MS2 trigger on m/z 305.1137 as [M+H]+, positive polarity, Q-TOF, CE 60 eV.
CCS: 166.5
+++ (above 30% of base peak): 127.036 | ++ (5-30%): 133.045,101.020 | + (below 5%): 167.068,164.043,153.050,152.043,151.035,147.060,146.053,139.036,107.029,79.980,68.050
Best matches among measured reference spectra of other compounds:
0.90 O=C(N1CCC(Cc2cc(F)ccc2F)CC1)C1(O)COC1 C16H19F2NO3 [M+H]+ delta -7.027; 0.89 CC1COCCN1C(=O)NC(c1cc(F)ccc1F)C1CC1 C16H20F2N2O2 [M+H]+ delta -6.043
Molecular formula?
C13H18F2N2O2S
Which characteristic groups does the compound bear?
sulfonamide; benzene ring; piperidine; aryl fluoride
Best-matching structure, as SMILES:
N(CC)S(=O)(=O)N1CCCC(c2cc(F)ccc2F)C1
Substance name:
3-(2,5-difluorophenyl)-N-ethylpiperidine-1-sulfonamide
